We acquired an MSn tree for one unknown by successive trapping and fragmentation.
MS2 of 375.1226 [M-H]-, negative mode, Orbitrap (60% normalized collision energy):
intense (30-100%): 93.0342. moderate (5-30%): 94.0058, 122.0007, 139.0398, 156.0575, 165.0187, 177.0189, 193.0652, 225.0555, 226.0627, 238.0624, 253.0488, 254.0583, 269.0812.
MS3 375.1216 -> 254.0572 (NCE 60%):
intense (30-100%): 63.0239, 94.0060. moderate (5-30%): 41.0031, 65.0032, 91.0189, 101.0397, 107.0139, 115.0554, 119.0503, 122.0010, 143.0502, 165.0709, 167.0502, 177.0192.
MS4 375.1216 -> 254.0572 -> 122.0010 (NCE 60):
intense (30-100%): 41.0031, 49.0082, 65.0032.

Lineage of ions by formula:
C23H19O5- -(C8H9O)-> C15H10O4-
formula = C23H20O5
smiles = COc1cc(O)c(Cc2ccccc2O)c(O)c1C(=O)C=Cc1ccccc1
